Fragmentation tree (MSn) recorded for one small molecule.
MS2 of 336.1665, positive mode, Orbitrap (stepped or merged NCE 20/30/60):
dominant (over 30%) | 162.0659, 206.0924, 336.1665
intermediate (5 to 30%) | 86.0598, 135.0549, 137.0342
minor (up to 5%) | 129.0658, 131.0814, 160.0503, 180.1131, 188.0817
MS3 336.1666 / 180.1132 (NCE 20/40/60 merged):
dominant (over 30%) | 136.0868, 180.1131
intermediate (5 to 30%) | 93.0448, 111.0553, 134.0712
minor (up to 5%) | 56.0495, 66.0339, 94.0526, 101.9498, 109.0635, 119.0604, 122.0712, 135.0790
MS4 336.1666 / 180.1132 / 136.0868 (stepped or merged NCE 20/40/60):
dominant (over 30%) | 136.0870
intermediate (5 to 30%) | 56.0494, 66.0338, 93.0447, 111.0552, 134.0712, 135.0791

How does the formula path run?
C15H22N5O4+, minus C6H8N2O3 gives C9H14N3O+, minus C2H4O gives C7H10N3+
Which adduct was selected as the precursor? [M+H]+
Identify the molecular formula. C15H21N5O4
Putative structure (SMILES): NC(=O)C1CN(C(=O)Nc2ccc(N3CCOCC3)nc2)CCO1
Identity: N4-[6-(morpholin-4-yl)pyridin-3-yl]morpholine-2,4-dicarboxamide
